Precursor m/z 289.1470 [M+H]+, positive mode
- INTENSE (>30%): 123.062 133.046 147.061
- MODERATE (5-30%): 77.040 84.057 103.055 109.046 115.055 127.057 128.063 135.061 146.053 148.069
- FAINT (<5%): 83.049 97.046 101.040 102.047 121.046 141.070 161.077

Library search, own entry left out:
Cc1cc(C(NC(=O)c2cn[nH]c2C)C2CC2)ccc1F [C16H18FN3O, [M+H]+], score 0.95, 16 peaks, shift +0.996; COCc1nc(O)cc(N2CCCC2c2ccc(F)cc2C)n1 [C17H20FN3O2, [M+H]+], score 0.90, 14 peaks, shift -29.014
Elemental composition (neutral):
C15H17FN4O
Determine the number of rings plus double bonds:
9
Proposed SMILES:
Cc1cc(C(NC(=O)c2cnnn2C)C2CC2)ccc1F
Which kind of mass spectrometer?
Bruker timsTOF Pro 2
Energy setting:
60 eV
